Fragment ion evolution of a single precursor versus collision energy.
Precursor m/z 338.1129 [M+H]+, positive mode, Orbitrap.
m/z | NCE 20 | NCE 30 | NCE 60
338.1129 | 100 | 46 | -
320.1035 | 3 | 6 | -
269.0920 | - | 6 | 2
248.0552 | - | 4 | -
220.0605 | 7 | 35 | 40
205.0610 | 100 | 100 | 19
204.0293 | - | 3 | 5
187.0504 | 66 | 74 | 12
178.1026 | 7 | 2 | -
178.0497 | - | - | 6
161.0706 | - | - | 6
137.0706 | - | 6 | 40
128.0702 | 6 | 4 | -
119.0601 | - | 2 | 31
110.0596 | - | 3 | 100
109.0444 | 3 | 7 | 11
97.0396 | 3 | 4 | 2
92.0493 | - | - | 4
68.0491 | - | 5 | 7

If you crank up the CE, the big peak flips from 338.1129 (C18H16N3O4+) to 110.0596 (C6H8NO+).
{"formula": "C18H15N3O4", "smiles": "Cc1ccc2ncc(C(=O)Nc3ccc4c(c3)OCCO4)c(=O)n2c1"}
